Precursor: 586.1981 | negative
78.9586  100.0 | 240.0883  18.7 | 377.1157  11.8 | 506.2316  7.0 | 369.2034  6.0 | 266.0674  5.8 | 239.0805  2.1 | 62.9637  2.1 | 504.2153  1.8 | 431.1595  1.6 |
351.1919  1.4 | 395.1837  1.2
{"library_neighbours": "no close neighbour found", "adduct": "[M-H]-", "formula": "C26H31FN7O6P", "neutral_losses": "HO3P (metaphosphoric acid) to 506.2316", "rdbe": "15", "class": "Organoheterocyclic compounds > Diazanaphthalenes > Benzodiazines", "groups": "amide, tertiary amine, phosphate, benzene ring, pyrazole, pyrimidine, aryl fluoride", "name": "Barasertib", "smiles": "CCN(CCCOc1ccc2c(Nc3cc(CC(=O)Nc4cccc(F)c4)[nH]n3)ncnc2c1)CCOP(=O)(O)O", "instrument": "Orbitrap ID-X", "collision_energy": "NCE 45"}
